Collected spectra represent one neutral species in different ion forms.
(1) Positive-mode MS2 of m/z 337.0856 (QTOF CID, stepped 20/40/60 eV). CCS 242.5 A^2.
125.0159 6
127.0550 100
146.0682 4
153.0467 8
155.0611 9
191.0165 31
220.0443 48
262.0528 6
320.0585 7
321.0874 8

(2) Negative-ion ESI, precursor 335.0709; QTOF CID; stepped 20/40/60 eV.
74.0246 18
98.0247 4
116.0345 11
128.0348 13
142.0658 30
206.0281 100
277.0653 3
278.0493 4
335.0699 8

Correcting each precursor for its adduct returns 336.0783 from 337.0856 as [M+H]+, 336.0782 from 335.0709 as [M-H]-.
- Which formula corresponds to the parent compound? C15H16N2O5S
- Main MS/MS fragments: from the [M+H]+ precursor, 320.0585 C15H14NO5S+, 262.0528 C13H12NO3S+, 220.0443 C11H10NO2S+, 191.0165 C10H7O2S+, 127.0550 C10H7+
- Best-matching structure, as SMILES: C(=O)(CCNS(=O)(=O)c1ccc2ccccc2c1)OCC(N)=O
- Which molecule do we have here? carbamoylmethyl 3-(naphthalene-2-sulfonamido)propanoate
